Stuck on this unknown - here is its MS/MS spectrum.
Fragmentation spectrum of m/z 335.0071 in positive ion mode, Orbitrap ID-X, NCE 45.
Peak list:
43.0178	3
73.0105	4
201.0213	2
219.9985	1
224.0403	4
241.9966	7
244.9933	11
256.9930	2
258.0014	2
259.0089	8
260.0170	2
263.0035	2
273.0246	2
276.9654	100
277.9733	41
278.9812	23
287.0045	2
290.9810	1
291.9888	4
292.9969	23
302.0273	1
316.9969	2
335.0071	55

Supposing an [M+H]+ ion, M works out to 335.0071 - 1.0073 = 333.9998 Da.
Taking C15H11ClN2OS2 from the 57 candidates at 5 ppm (-0.9 ppm error, RDBE 11).
How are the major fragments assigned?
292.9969 C13H10ClN2S2+, loss of C2H2O
291.9888 C13H9ClN2S2+, loss of C2H3O
278.9812 C12H8ClN2S2+, loss of C3H4O
276.9654 C12H6ClN2S2+, loss of C3H6O
244.9933 C12H6ClN2S+, loss of C3H6OS
241.9966 C12H6N2S2+, loss of C3H6ClO
73.0105 C3H5S+, loss of C12H7ClN2OS
43.0178 C2H3O+, loss of C13H9ClN2S2
The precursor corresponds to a C15H11ClN2OS2 species with structure CC(=O)CSc1ncnc2scc(-c3ccc(Cl)cc3)c12.
